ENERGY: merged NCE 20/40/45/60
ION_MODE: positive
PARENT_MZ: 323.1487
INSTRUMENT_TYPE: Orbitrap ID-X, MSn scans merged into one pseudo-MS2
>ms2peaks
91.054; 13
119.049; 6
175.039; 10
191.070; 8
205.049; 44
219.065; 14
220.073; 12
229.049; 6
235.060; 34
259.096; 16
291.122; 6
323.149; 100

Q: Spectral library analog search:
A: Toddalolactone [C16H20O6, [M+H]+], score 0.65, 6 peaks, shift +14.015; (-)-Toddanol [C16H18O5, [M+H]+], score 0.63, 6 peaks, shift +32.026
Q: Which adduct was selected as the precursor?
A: [M+H]+
Q: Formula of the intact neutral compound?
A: C17H22O6
Q: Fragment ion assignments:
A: 259.096 C15H15O4+, 235.060 C12H11O5+, 220.073 C12H12O4+, 219.065 C12H11O4+, 205.049 C11H9O4+, 191.070 C11H11O3+, 175.039 C10H7O3+, 91.054 C7H7+
Q: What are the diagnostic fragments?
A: 91.054 = benzyl/tropylium
Q: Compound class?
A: Phenylpropanoids and polyketides / Coumarins and derivatives
Q: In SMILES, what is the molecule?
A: COc1cc2oc(=O)ccc2c(OC)c1CC(O)C(C)(C)OC
Q: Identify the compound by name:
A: 6-[(2S)-2-hydroxy-3-methoxy-3-methylbutyl]-5,7-dimethoxychromen-2-one
Q: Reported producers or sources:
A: Toddalia asiatica
